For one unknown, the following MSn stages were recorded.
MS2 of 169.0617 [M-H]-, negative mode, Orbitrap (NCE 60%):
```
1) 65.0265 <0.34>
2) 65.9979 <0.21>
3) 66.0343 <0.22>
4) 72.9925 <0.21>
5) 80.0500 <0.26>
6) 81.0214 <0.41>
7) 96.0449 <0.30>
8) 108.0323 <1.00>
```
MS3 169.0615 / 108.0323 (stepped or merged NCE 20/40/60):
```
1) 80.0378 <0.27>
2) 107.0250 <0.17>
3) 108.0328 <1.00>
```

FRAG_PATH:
C7H9N2O3-, minus C2H5O2 gives C5H4N2O-
{"formula": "C7H10N2O3", "name": "2-hydroxy-3-(1-methyl-1H-pyrazol-4-yl)propanoic acid", "smiles": "Cn1cc(CC(O)C(=O)O)cn1"}
